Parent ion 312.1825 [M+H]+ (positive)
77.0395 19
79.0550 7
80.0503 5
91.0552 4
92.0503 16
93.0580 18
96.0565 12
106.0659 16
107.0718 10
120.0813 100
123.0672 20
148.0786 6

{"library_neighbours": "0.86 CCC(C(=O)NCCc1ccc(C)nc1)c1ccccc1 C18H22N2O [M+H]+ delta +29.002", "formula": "C17H21N5O", "precursor_ion": "C17H22N5O+", "fragments": "123.0672 C5H7N4+; 120.0813 C8H10N+; 77.0395 C6H5+", "rdbe": "10", "smiles": "Cc1cncc(CCc2nc(-c3cn(C)nc3C(C)C)no2)c1", "instrument": "Bruker timsTOF Pro 2", "collision_energy": "60 eV", "ccs": "180.6"}
